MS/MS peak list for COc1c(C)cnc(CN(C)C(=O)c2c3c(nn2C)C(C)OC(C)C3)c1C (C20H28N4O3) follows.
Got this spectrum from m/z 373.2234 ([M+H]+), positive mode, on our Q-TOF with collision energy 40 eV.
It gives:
{"masses": [149.0719, 150.0926, 193.0980, 120.0818, 207.1139, 175.0873, 93.0707, 147.0929],
 "heights": [999, 403, 362, 264, 150, 65, 50, 31]}
